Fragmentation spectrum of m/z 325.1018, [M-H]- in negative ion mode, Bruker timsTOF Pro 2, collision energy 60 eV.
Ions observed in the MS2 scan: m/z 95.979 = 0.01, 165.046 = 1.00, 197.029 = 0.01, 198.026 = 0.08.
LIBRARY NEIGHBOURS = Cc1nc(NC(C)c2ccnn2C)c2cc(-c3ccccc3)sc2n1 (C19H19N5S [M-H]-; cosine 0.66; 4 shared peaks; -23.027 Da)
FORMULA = C18H18N2O2S
NAME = N-(3-cyano-5-phenylthiophen-2-yl)-3,5-dimethyloxolane-2-carboxamide
SMILES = O=C(Nc1sc(-c2ccccc2)cc1C#N)C1OC(C)CC1C
